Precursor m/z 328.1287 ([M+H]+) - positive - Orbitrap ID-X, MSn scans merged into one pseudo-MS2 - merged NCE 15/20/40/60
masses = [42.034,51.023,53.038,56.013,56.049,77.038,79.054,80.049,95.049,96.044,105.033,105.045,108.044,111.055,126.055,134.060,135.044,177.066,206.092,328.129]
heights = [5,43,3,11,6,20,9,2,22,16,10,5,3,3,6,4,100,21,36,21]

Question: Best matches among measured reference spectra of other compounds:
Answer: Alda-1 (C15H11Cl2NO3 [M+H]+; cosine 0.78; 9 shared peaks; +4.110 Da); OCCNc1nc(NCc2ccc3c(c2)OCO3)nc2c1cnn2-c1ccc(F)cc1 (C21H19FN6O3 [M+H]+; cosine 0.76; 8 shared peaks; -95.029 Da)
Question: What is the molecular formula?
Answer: C17H17N3O4
Question: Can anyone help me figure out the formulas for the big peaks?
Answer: 206.092 C10H12N3O2+; 177.066 C9H9N2O2+; 135.044 C8H7O2+; 95.049 C6H7O+; 77.038 C6H5+
Question: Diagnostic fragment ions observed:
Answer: 135.044 = methylenedioxybenzyl or methoxybenzoyl; 77.038 = phenyl
Question: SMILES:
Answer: O=C(NCc1ccc2c(c1)OCO2)N1CC(Oc2cccnc2)C1
